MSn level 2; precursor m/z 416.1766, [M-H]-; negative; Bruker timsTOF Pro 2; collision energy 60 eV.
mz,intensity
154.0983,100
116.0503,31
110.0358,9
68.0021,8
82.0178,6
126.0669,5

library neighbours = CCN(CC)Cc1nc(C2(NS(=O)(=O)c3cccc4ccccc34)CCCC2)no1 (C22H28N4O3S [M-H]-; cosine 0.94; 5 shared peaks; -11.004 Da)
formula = C20H27N5O3S
precursor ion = C20H26N5O3S-
fragments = 154.0983 C7H12N3O-, 126.0669 C5H8N3O-, 116.0503 C8H6N-, 68.0021 C2N2O-
smiles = CCN(CC)Cc1nc(C2(NS(=O)(=O)c3cc(C#N)ccc3C)CCCC2)no1
